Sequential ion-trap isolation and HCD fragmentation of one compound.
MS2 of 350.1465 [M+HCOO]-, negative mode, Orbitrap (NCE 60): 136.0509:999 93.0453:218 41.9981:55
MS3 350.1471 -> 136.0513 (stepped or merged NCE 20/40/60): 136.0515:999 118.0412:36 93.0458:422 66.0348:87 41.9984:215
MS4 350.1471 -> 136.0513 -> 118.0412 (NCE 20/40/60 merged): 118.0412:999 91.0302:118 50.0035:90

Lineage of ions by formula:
C15H20N5O5- -(C9H14N2O4)-> C6H6N3O- -(H2O)-> C6H4N3-
Determine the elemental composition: C14H19N5O3
Report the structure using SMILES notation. CCC(=O)N1CCC(NC(=O)Nc2ccc(C(N)=O)nc2)C1
